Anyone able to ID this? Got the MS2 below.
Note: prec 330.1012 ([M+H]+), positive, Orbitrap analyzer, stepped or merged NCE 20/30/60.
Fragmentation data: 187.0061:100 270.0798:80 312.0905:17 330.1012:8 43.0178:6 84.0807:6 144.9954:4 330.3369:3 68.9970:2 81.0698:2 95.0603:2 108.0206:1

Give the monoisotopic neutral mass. 329.0933. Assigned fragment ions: 312.0905 C14H18NO5S+, 270.0798 C12H16NO4S+, 187.0061 C7H7O4S+, 84.0807 C5H10N+, 43.0178 C2H3O+. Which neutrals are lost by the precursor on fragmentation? H2O (water) to 312.0905; C2H4O2 (acetic acid) to 270.0798. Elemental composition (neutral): C14H19NO6S. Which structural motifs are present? carboxylic acid; amide; piperidine; furan. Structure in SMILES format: Cc1oc(C(=O)N2CCCCC2CC(=O)O)cc1S(C)(=O)=O.
